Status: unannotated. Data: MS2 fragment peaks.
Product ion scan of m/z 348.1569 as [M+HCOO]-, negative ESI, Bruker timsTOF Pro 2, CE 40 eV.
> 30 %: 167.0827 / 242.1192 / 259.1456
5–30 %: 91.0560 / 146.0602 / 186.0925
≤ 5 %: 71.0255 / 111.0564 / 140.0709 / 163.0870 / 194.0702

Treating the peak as [M+HCOO]- leaves a neutral of 348.1569 - 44.9982 = 303.1587 Da.
How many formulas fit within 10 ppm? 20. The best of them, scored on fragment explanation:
C9H21N9OS -0.9 ppm, 100%
C16H21N3O3 +1.3 ppm, 100%
C10H22N7O2P +4.7 ppm, 100%
C14H18FN7 -6.8 ppm, 100%
Although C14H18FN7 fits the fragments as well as C16H21N3O3 does, the formula is C16H21N3O3 (+1.3 ppm, RDBE 8).
Interpretation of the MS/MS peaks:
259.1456 C15H19N2O2-, loss of C2H3NO3
242.1192 C15H16NO2-, loss of C2H6N2O3
186.0925 C12H12NO-, loss of C5H10N2O4
167.0827 C8H11N2O2-, loss of C9H11NO3
146.0602 C9H8NO-, loss of C8H14N2O4
91.0560 C7H7-, loss of C10H15N3O5
Annotation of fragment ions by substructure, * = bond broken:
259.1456 *NC(Cc1ccccc1)C(=O)NC1CC2CCC1O2
242.1192 *C(Cc1ccccc1)C(=O)NC1CC2CCC1O2
167.0827 *NC(*)C(=O)NC1CC2CCC1O2
91.0560 *Cc1ccccc1
The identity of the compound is NC(=O)NC(Cc1ccccc1)C(=O)NC1CC2CCC1O2, formula C16H21N3O3.
